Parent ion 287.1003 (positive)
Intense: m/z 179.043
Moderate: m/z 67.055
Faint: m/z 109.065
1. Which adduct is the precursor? [M+H]+
2. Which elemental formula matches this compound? C13H13F3N2O2
3. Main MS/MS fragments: 179.043 C6H6F3N2O+, 109.065 C7H9O+, 67.055 C5H7+
4. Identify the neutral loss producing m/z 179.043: C7H8O
5. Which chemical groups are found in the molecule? amide, pyridine, trifluoromethyl
6. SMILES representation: O=C(CC1C=CCC1)Nc1cc(C(F)(F)F)c[nH]c1=O
7. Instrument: Bruker timsTOF Pro 2
8. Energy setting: 20 eV
9. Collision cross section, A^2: 159.8
